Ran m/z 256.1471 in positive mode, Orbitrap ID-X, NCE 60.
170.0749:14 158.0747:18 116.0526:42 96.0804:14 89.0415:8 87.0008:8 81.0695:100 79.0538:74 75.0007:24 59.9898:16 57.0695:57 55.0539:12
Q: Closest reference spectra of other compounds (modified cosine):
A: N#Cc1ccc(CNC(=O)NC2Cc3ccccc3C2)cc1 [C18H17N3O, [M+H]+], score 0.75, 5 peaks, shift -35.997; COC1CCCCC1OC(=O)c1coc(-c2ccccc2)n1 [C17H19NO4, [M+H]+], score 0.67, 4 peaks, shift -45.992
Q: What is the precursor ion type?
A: [M+H]+
Q: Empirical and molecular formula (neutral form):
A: C12H21N3OS
Q: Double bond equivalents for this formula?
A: 4
Q: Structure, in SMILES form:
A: s1nc(C(C)(C)C)nc1NCC1(O)CCCC1
